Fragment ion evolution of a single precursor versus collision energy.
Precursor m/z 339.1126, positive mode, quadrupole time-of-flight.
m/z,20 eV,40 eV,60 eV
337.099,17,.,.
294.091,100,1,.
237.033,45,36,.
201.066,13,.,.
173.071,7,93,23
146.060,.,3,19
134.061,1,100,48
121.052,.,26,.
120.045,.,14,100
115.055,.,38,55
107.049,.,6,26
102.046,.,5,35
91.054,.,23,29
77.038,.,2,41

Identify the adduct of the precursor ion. [M+H]+. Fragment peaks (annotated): 294.091 C13H16N3O3S+; 237.033 C10H9N2O3S+; 173.071 C10H9N2O+; 107.049 C7H7O+; 91.054 C7H7+; 77.038 C6H5+. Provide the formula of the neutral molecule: C14H18N4O4S. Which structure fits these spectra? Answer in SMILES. COc1ccccc1-n1cc(S(=O)(=O)N(C)C(C)C(N)=O)cn1. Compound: (2R)-2-[N-methyl-1-(2-methoxyphenyl)-1H-pyrazole-4-sulfonamido]propanamide.
